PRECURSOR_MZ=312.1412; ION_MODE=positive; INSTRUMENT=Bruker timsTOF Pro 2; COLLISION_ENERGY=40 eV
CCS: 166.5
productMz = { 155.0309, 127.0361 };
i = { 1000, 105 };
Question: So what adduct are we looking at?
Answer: [M+H]+
Question: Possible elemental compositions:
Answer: C19H21NOS (-1.5 ppm), C16H19F2NO3 (+2.0 ppm), C13H26ClNO3S (+5.6 ppm), C14H18F5NO (+9.9 ppm); 30 CHNOPSFCl formulas within 10 ppm
Question: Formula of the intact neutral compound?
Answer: C16H19F2NO3
Question: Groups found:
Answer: carboxylic acid; amide; benzene ring; piperidine; aryl fluoride
Question: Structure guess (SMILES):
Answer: Cc1ccc(C(=O)N2CCCC(CCC(=O)O)C2)c(F)c1F
